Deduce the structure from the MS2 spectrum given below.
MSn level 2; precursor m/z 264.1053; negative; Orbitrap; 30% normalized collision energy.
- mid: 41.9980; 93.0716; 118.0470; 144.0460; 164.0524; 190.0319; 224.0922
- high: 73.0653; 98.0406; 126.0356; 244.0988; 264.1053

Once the [M-H]- adduct is accounted for, M = 264.1053 + 1.0073 = 265.1126 Da.
7 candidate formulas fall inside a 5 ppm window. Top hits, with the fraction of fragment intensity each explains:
C11H17F2NO4 0.0 ppm, 98%
C7H16FN7OS +1.8 ppm, 86%
C14H16FNO3 +4.4 ppm, 86%
Checked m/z 118.0470 again - fits C5H6F2N- under C11H17F2NO4, nothing fits under C14H16FNO3.
In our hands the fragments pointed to C11H17F2NO4: 0.0 ppm, RDBE 3.
Here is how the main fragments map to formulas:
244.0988 C11H15FNO4-, loss of hydrogen fluoride (FH)
224.0922 C11H14NO4-, loss of F2H2
190.0319 C7H6F2NO3-, loss of C4H10O
164.0524 C6H8F2NO2-, loss of a Boc group, as isobutene + CO2 (C5H8O2)
126.0356 C6H5FNO-, loss of C5H11FO3
118.0470 C5H6F2N-, loss of C6H10O4
98.0406 C5H5FN-, loss of C6H11FO4
73.0653 C4H9O-, loss of C7H7F2NO3
41.9980 CNO-, loss of C10H16F2O3; cyanate
Which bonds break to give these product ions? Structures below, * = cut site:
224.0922 *C1(*)CN(C(=O)OC(C)(C)C)C(C)(C(=O)O)C1
190.0319 *C(=O)N1CC(F)(F)CC1(C)C(=O)O
164.0524 *N1CC(F)(F)CC1(C)C(=O)O
118.0470 *N1CC(F)(F)CC1(*)C
Everything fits CC(C)(C)OC(=O)N1CC(F)(F)CC1(C)C(=O)O, a C11H17F2NO4 molecule.
